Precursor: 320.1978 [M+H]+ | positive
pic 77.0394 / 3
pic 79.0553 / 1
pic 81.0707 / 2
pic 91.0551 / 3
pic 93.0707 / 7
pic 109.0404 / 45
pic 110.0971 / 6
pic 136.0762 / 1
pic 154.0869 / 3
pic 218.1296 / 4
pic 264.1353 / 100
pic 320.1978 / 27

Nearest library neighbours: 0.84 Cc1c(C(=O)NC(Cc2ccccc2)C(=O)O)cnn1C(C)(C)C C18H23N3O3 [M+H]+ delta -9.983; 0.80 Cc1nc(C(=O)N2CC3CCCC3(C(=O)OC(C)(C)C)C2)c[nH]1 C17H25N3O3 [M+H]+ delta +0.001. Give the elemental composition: C17H25N3O3. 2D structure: Cn1nccc1C(=O)N1CC2CCCC2(C(=O)OC(C)(C)C)C1. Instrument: Bruker timsTOF Pro 2. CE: stepped 20/40/60 eV. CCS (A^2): 178.9.
